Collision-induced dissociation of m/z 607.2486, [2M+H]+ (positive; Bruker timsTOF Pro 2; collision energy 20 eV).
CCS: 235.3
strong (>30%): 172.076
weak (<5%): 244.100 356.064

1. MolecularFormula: C15H17N3O4
2. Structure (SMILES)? C1C=CCN1c1ccc(C(=O)OC(C)C(=O)NC(N)=O)cc1
